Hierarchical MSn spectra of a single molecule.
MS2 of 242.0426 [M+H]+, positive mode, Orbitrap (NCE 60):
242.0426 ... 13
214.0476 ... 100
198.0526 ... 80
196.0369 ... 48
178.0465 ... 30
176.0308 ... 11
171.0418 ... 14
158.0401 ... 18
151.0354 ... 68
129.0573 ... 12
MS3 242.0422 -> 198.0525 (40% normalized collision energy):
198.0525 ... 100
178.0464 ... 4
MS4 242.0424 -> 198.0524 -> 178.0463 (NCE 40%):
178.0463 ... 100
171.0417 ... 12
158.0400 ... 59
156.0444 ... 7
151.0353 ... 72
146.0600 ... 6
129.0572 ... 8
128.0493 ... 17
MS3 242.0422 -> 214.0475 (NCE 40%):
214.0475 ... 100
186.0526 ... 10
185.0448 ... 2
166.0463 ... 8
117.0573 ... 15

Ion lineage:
C11H7F3NO2+ -(CO2)-> C10H7F3N+ -(FH)-> C10H6F2N+
C11H7F3NO2+ -(CO)-> C10H7F3NO+
formula	C11H6F3NO2
smiles	O=C(O)c1cncc2c(C(F)(F)F)cccc12
